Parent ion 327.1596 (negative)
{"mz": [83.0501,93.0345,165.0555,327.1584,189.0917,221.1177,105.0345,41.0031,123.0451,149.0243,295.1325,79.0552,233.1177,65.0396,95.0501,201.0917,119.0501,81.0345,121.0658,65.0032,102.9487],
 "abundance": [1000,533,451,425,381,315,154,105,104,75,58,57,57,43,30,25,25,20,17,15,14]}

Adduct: [M-H]-
Neutral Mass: 328.1675
Formula: C20H24O4
Precursor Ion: C20H23O4-
Groups: ketone; phenol; methoxy; benzene ring
Smiles: C(CC(CC(=O)CCc1ccc(O)cc1)OC)c1ccc(O)cc1
Instrument: Orbitrap ID-X, MSn scans merged into one pseudo-MS2
Collision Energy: stepped or merged NCE 20/30/40/60
